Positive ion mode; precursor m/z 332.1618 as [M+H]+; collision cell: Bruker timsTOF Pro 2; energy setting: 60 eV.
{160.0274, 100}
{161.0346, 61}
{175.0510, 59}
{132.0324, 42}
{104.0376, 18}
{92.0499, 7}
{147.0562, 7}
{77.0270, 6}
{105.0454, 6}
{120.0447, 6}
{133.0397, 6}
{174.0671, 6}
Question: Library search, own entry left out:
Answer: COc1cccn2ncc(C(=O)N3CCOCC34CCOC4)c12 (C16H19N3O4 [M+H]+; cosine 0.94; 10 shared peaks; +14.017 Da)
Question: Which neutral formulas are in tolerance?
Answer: C17H21N3O4 (+4.0 ppm), C13H27ClFNO5 (-5.0 ppm), C8H20F3N9S (+9.3 ppm); 43 CHNOPSFCl formulas within 10 ppm
Question: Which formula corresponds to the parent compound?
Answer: C17H21N3O4
Question: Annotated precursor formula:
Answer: C17H22N3O4+
Question: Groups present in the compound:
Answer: amide; methoxy; pyridine; morpholine; pyrazole
Question: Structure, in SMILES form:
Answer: COc1cccn2ncc(C(=O)N3CC(C)(C)OC4COCC43)c12
